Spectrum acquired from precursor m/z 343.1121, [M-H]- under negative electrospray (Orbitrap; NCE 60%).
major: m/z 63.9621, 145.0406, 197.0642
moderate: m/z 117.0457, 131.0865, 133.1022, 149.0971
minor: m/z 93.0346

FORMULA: C18H20N2O3S
SMILES: CCC(C)c1ccc(S(=O)(=O)N2CC(=O)Nc3ccccc32)cc1
NAME: 4-[(4-sec-butylphenyl)sulfonyl]-3,4-dihydro-2(1H)-quinoxalinone
